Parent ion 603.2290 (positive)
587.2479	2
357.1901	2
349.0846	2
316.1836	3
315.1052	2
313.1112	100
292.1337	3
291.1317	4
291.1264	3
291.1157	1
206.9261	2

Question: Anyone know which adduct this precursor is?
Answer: [2M+Na]+
Question: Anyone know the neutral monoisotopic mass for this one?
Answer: 290.1201
Question: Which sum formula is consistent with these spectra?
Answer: C14H18N4OS
Question: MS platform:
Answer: Bruker timsTOF Pro 2
Question: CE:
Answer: 20/40/60 eV combined
Question: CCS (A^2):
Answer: 230.6
